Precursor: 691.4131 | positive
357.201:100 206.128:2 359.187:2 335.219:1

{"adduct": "[2M+Na]+", "neutral_mass": "334.2117", "formula": "C16H26N6O2", "fragments": "357.201 C16H26N6NaO2+", "groups": "urea, piperidine, pyrazole", "smiles": "Cn1cc(CCNC(=O)N2CCC(CN3CCNC3=O)CC2)cn1", "instrument": "Bruker timsTOF Pro 2", "collision_energy": "40 eV", "ccs": "246.9"}
